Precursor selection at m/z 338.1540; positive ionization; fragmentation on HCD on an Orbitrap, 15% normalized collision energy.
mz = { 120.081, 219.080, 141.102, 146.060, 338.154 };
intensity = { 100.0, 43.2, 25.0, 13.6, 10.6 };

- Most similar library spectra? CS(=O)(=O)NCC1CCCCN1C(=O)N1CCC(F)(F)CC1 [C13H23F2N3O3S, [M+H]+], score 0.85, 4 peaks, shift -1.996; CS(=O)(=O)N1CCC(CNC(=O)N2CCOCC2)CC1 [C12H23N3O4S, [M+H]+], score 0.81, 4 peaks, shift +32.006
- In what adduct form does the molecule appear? [M+H]+
- Identify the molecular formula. C16H23N3O3S
- Proposed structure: CS(=O)(=O)NCC1CCCCN1C(=O)N1CCc2ccccc21
